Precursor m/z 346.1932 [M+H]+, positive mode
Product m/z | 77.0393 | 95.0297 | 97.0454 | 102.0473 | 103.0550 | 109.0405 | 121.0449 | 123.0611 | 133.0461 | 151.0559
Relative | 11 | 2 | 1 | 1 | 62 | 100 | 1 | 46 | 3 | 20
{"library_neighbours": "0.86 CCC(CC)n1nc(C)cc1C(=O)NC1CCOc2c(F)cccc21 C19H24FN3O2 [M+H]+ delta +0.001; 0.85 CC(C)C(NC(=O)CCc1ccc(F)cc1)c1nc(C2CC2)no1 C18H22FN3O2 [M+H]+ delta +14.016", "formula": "C19H24FN3O2", "fragments": "151.0559 C9H8FO+; 133.0461 C9H6F+; 123.0611 C8H8F+", "rdbe": "9", "smiles": "C1(NC(=O)c2cc(C)nn2C(CC)CC)CCOc2ccc(F)cc21", "instrument": "Bruker timsTOF Pro 2", "collision_energy": "60 eV", "ccs": "187.9"}
